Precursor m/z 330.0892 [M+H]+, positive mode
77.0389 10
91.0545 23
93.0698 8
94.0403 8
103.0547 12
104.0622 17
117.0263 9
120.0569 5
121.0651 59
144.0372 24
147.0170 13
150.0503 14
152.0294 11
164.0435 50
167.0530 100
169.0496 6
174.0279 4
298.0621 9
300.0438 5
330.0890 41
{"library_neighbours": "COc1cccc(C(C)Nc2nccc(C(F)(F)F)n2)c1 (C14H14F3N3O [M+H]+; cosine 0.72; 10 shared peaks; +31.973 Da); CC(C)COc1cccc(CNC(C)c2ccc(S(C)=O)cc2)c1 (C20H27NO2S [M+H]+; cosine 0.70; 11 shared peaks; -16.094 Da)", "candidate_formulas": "C9H9F6N7 (-1.3 ppm), C14H14F3N3OS (+2.9 ppm), C16H15ClF3NO (+7.6 ppm); 74 CHNOPSFCl formulas within 10 ppm", "formula": "C14H14F3N3OS", "fragments": "298.0621 C13H11F3N3S+, 167.0530 C9H11OS+, 164.0435 C5H5F3N3+, 147.0170 C5H2F3N2+, 144.0372 C5H4F2N3+, 103.0547 C8H7+, 91.0545 C7H7+, 77.0389 C6H5+", "name": "N-[1-(4-methanesulfinylphenyl)ethyl]-4-(trifluoromethyl)pyrimidin-2-amine", "smiles": "CC(Nc1nccc(C(F)(F)F)n1)c1ccc(S(C)=O)cc1", "instrument": "Bruker timsTOF Pro 2", "collision_energy": "stepped 20/40/60 eV", "ccs": "171.3"}
